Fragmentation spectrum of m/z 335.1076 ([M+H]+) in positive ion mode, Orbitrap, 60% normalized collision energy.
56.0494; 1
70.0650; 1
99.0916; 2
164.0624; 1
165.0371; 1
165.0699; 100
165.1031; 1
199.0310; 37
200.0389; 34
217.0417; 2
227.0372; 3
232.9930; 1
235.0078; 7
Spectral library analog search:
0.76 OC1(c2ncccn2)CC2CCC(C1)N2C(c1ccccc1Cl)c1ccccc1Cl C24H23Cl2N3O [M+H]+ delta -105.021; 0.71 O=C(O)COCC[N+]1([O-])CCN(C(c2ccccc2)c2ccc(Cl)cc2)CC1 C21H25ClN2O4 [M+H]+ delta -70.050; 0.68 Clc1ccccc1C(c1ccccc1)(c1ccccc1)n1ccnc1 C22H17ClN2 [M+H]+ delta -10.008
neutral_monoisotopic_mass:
334.1004
Formulas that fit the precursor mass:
C18H20Cl2N2 (-0.1 ppm), C9H18N8O2S2 (+2.7 ppm), C16H19ClN4S (-4.7 ppm); 44 CHNOPSFCl formulas within 5 ppm
What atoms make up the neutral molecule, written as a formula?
C18H20Cl2N2
Which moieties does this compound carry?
tertiary amine, benzene ring, piperazine, aryl chloride
Tentative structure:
CN1CCN(C(c2cccc(Cl)c2)c2ccccc2Cl)CC1
